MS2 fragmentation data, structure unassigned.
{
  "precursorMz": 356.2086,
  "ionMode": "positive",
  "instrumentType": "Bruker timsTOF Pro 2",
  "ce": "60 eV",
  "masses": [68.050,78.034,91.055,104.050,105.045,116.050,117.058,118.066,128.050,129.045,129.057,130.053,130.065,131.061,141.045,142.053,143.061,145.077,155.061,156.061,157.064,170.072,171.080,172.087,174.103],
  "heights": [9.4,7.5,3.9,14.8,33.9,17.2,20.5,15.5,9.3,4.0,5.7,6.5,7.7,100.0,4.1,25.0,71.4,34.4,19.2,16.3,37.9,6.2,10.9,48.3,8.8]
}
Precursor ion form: [M+H]+
Which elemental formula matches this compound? C19H25N5O2
Compound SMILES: Cn1cc(CN2CCN(C(=O)C3CCCO3)CC2)c(-c2cccnc2)n1
